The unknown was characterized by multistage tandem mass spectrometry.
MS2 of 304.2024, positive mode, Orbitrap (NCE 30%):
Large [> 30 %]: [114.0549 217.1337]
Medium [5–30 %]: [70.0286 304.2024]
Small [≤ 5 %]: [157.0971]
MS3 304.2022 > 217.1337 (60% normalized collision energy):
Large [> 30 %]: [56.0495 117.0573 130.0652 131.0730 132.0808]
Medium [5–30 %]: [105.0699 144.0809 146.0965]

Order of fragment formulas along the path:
C17H26N3O2+ -(C4H9NO)-> C13H17N2O+
Q: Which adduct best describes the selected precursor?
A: [M+H]+
Q: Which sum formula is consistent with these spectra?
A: C17H25N3O2
Q: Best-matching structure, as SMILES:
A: Cc1ccc(N2CCN(C(=O)N3CCOCC3)CC2)c(C)c1
